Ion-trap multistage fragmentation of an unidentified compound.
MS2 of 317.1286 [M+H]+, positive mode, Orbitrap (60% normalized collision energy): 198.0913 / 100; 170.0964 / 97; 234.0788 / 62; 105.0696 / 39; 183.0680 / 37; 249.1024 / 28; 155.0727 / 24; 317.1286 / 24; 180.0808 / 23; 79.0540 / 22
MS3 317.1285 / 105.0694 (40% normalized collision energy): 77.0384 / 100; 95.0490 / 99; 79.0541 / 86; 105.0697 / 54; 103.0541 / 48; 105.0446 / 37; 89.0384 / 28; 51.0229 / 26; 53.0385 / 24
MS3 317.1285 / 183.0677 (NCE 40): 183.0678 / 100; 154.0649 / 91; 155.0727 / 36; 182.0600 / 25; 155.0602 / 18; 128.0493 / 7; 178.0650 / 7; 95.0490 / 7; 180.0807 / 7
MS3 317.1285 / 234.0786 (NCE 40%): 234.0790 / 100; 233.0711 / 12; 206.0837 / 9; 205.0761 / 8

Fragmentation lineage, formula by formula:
C20H17N2O2+, minus C12H8N2O2 gives C8H9+
C20H17N2O2+, minus C5H7O gives C15H10N2O+
{"formula": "C20H16N2O2", "smiles": "Cc1ccc(-n2c(-c3ccco3)nc3ccccc3c2=O)c(C)c1"}
